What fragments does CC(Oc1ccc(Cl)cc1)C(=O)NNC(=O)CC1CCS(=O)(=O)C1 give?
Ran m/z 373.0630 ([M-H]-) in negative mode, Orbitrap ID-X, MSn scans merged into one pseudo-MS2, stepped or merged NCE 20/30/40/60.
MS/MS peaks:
# Abundant
63.9620, 126.9949
# Less abundant
71.0495, 85.0403, 189.0575, 213.0426, 245.0587, 373.0604
